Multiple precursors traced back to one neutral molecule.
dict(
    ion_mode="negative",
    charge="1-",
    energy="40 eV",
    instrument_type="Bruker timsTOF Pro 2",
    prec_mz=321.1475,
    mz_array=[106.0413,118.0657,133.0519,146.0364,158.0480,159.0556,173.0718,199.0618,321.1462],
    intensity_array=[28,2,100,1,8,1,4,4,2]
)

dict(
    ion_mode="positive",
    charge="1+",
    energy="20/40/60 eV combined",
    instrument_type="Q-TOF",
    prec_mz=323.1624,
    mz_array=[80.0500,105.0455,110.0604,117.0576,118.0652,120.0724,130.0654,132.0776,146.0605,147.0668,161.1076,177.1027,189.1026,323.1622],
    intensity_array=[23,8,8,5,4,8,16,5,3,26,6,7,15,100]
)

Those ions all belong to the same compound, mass 322.1548 from 321.1475 as [M-H]-, 322.1551 from 323.1624 as [M+H]+.
FORMULA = C17H18N6O
FRAGMENTS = from the [M+H]+ precursor, 189.1026 C11H13N2O+, 147.0668 C7H7N4+, 130.0654 C9H8N+, 110.0604 C6H8NO+, 80.0500 C5H6N+
SMILES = n1c(C#N)cc(C)nc1NCC1CC(=O)N(C)C1c1ccncc1
NAME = 6-methyl-2-({[(2R,3S)-1-methyl-5-oxo-2-(pyridin-4-yl)pyrrolidin-3-yl]methyl}amino)pyrimidine-4-carbonitrile
